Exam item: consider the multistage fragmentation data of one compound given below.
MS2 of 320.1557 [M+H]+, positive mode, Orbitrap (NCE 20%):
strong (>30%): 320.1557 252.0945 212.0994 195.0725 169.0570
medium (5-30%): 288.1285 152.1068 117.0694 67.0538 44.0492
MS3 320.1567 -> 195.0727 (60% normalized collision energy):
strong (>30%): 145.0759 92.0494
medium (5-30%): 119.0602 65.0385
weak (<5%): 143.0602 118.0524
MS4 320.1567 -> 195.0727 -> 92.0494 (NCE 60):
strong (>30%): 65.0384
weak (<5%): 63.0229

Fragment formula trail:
C17H20F2N3O+ -(C7H11NO)-> C10H9F2N2+ -(C4H3F2N)-> C6H6N+
1. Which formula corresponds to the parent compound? C17H19F2N3O
2. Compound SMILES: CC(NC(=O)CC1C=CCC1)c1nc2ccccc2n1C(F)F
